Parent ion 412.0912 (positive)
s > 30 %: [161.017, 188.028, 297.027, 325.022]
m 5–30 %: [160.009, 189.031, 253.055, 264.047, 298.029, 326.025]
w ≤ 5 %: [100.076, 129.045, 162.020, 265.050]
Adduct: [M+H]+
Formula: C19H17N5O2S2
Fragments: 325.022 C15H9N4OS2+, 297.027 C14H9N4S2+, 253.055 C13H9N4S+, 100.076 C5H10NO+
Diagnostic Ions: 100.076 = methylene-morpholinium
Rdbe: 14
Smiles: O=C(CSc1nc2ccccc2c2nc(-c3cccs3)nn12)N1CCOCC1
Name: 1-(morpholin-4-yl)-2-{[2-(thiophen-2-yl)-[1,2,4]triazolo[1,5-c]quinazolin-5-yl]sulfanyl}ethan-1-one
Instrument: Bruker timsTOF Pro 2
Collision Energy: 40 eV
Ccs: 199.2
